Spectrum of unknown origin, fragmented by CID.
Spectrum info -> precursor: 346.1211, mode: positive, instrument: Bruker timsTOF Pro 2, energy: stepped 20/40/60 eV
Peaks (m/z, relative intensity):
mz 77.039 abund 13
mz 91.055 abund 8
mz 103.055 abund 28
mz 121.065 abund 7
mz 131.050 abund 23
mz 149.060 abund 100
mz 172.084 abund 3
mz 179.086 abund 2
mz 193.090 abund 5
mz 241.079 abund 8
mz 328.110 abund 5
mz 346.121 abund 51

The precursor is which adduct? [M+H]+. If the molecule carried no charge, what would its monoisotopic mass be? 345.1132. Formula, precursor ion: C19H21ClNO3+. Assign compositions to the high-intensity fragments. 149.060 C9H9O2+, 131.050 C9H7O+, 103.055 C8H7+, 91.055 C7H7+, 77.039 C6H5+. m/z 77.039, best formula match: C6H5+. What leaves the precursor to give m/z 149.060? C10H12ClNO. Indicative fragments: 91.055 = benzyl/tropylium, 77.039 = phenyl. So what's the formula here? C19H20ClNO3. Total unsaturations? 10. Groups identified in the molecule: amide, alcohol, benzene ring, morpholine, aryl chloride. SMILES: Cc1ccc(C(=O)N2CCOC(c3ccccc3Cl)C2)cc1CO. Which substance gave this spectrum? {5-[2-(2-chlorophenyl)morpholine-4-carbonyl]-2-methylphenyl}methanol.
